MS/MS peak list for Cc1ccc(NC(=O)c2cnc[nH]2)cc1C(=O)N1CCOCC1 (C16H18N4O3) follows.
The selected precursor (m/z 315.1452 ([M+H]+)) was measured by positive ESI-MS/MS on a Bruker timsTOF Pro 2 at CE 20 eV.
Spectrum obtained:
- m=315.145 i=6
- m=228.077 i=100
- m=221.129 i=40
- m=134.061 i=3
- m=95.024 i=6
Ion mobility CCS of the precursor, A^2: 177.1
